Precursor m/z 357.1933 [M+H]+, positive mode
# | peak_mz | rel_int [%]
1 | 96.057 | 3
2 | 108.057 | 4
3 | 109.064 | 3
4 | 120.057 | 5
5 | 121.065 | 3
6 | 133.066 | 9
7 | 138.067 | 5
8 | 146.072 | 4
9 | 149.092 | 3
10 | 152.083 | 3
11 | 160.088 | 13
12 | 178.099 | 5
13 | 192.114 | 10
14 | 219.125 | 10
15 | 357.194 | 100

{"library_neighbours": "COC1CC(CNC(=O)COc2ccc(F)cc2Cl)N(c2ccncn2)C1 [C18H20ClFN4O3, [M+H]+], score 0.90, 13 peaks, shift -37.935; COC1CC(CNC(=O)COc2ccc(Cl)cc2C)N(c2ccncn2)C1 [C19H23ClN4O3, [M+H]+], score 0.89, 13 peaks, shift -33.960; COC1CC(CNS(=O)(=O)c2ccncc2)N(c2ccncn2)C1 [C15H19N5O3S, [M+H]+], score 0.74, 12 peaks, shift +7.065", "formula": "C19H24N4O3", "fragments": "219.125 C11H15N4O+; 192.114 C10H14N3O+; 160.088 C9H10N3+", "smiles": "COC1CC(CNC(=O)COc2ccccc2C)N(c2ccncn2)C1", "instrument": "Bruker timsTOF Pro 2", "collision_energy": "stepped 20/40/60 eV", "ccs": "179.3"}
